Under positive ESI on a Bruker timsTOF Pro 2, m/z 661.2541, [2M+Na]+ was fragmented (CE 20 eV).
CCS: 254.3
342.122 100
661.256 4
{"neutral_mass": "319.1321", "formula": "C19H17N3O2"}
